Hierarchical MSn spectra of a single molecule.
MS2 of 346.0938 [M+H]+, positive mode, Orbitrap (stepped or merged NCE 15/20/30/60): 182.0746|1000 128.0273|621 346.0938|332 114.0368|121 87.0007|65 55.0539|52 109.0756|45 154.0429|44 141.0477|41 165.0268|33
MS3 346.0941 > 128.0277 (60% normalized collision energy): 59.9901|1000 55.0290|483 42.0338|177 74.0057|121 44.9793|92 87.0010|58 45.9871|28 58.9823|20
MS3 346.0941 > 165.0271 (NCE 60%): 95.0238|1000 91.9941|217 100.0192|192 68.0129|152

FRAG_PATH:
C13H15F3N5OS+ -(C9H9F3N2O)-> C4H6N3S+
C13H15F3N5OS+ -(C8H11N3S)-> C5H4F3N2O+
Formula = C13H14F3N5OS
Smiles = Cc1nsc(N2CCC(Oc3nccc(C(F)(F)F)n3)CC2)n1
